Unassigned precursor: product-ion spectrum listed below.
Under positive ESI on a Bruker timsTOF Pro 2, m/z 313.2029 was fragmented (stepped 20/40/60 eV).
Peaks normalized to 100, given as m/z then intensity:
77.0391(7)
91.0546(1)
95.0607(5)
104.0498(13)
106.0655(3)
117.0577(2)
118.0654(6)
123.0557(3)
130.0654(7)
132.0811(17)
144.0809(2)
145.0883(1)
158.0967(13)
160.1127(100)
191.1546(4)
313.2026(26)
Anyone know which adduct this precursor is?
[M+H]+
What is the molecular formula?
C18H24N4O
Predicted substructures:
amide; aniline nitrogen; benzene ring; piperidine; pyrazole
Assigned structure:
CN(C(=O)Cc1ccn(C)n1)C1CCCN(c2ccccc2)C1
